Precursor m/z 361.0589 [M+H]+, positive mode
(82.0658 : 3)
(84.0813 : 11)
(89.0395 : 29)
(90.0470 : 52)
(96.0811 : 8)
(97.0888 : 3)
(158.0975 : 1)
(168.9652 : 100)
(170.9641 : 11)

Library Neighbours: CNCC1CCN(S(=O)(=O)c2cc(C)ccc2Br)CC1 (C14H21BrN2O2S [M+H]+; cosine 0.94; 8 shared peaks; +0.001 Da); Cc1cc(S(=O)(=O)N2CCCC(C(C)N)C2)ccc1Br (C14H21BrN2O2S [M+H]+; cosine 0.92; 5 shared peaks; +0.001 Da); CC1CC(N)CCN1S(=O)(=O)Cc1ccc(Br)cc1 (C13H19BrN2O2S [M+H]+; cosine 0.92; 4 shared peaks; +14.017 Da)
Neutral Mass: 360.0507
Formula: C14H21BrN2O2S
Fragments: 168.9652 C7H6Br+; 90.0470 C7H6+; 89.0395 C7H5+
Rdbe: 5
Smiles: CNCC1CCN(S(=O)(=O)c2cccc(C)c2Br)CC1
Instrument: Bruker timsTOF Pro 2
Collision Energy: 60 eV
Ccs: 167.8
